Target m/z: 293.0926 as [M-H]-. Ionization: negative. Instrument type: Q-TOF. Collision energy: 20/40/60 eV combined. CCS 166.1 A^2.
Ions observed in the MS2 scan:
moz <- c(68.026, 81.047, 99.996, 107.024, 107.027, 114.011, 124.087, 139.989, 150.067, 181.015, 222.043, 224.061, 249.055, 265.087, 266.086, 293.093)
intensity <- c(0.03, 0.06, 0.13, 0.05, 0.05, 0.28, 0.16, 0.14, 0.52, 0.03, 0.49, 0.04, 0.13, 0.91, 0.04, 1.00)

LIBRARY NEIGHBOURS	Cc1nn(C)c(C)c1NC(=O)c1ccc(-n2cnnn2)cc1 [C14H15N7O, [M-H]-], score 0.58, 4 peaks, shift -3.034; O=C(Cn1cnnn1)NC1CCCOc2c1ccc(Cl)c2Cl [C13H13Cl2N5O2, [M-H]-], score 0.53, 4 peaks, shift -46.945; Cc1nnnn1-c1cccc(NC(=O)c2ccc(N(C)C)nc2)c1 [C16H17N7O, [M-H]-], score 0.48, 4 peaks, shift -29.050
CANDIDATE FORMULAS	C12H15ClN6O (+1.0 ppm), C14H15FN2O4 (-5.8 ppm), C14H21ClF2S (-7.4 ppm); 38 CHNOPSFCl formulas within 10 ppm
FORMULA	C12H15ClN6O
FRAGMENTS	265.087 C12H14ClN4O-; 150.067 C7H8N3O-; 124.087 C6H10N3-; 114.011 C5H5ClN-; 99.996 C4H3ClN-
SMILES	Cn1cc(Cl)cc1C(=O)NC1CNCC1n1ccnn1
NAME	4-chloro-1-methyl-N-[(3R,4S)-4-(1H-1,2,3-triazol-1-yl)pyrrolidin-3-yl]-1H-pyrrole-2-carboxamide
